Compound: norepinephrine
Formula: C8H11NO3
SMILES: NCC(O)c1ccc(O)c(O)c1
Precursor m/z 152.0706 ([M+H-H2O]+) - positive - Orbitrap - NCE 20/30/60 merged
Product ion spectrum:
[
44.049: 4.1 (C2H6N+);
53.038: 5.8;
55.018: 3.5;
77.038: 9.5 (C6H5+);
79.054: 39.9 (C6H7+);
81.033: 11.5 (C5H5O+);
89.038: 8.7 (C7H5+);
95.049: 45.5 (C6H7O+);
106.065: 21.6 (C7H8N+);
107.049: 100.0 (C7H7O+);
109.028: 9.5 (C6H5O2+);
123.044: 4.6 (C7H7O2+);
134.060: 22.1 (C8H8NO+);
135.044: 53.2 (C8H7O2+);
152.071: 60.1 (C8H10NO2+)
]
